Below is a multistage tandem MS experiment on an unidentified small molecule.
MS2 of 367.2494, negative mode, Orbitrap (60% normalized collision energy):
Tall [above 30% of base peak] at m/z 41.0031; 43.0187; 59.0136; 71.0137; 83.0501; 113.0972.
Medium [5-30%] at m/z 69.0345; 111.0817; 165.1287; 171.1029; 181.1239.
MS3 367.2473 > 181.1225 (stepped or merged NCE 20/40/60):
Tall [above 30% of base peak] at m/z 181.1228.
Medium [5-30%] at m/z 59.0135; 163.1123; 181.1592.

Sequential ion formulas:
C21H35O5- -(C10H18O3)-> C11H17O2-
{"adduct": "[M-H]-", "formula": "C21H36O5", "smiles": "CCCCCC(C)(O)C=CC1C(O)CC(O)C1CC=CCCCC(=O)O", "name": "Carboprost"}
